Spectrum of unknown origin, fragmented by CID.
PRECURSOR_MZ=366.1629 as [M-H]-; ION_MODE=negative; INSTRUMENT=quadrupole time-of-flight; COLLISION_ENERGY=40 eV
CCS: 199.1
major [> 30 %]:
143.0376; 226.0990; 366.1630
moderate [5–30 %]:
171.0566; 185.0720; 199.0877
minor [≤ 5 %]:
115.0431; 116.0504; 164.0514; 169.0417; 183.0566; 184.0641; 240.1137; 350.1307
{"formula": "C21H22FN3O2", "smiles": "COc1ccc(CN2CCN(C(=O)c3c[nH]c4ccccc34)CC2)cc1F", "name": "3-{4-[(3-fluoro-4-methoxyphenyl)methyl]piperazine-1-carbonyl}-1H-indole"}
